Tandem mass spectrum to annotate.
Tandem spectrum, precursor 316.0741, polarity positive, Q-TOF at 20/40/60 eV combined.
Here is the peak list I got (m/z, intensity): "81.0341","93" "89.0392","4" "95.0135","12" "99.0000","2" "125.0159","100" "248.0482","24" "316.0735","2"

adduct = [M+H]+
formula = C17H14ClNO3
groups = amide, benzene ring, furan, aryl chloride
smiles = O=C(c1ccco1)N(Cc1ccc(Cl)cc1)Cc1ccco1
